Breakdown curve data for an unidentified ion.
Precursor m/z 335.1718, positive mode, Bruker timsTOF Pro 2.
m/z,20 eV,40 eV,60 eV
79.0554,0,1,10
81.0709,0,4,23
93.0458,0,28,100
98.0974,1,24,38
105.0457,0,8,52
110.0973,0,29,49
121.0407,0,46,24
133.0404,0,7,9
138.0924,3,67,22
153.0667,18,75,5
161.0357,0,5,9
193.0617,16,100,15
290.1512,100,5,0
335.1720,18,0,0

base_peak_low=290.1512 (C15H20N3O3+); base_peak_high=93.0458 (C5H5N2+)
{"adduct": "[M+H]+", "fragments": "290.1512 C15H20N3O3+, 193.0617 C9H9N2O3+, 153.0667 C7H9N2O2+, 138.0924 C8H12NO+, 121.0407 C6H5N2O+, 110.0973 C7H12N+, 105.0457 C6H5N2+, 98.0974 C6H12N+", "formula": "C16H22N4O4", "smiles": "N(CC(=O)Nc1cccc(C(=O)OC)n1)C1(C(N)=O)CCCCC1"}
